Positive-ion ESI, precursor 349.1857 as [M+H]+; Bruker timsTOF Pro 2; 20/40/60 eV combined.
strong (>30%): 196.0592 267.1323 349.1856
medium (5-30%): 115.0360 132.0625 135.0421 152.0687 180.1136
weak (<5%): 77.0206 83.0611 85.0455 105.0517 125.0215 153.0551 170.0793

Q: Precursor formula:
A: C15H24F3N4O2+
Q: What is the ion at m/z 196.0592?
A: C7H9F3NO2+
Q: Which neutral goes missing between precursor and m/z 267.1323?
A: C4H6N2
Q: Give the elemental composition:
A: C15H23F3N4O2
Q: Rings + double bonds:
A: 5
Q: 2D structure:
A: Cc1nccn1CC(C)CNC(=O)N1CCC(O)(C(F)(F)F)CC1
Q: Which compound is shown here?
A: 4-hydroxy-N-[2-methyl-3-(2-methyl-1H-imidazol-1-yl)propyl]-4-(trifluoromethyl)piperidine-1-carboxamide
